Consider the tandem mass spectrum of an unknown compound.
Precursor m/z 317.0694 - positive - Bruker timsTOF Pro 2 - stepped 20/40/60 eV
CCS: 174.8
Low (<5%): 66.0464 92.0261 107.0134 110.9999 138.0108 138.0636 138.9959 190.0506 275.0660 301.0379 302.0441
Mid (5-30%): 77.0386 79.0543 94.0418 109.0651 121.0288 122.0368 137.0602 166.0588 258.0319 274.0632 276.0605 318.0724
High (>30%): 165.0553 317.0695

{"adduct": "[M+H]+", "formula": "C16H13ClN2O3", "smiles": "c1(-c2nnc(-c3ccc(OC)c(OC)c3)o2)ccc(Cl)cc1", "name": "2-(4-chlorophenyl)-5-(3,4-dimethoxyphenyl)-1,3,4-oxadiazole"}
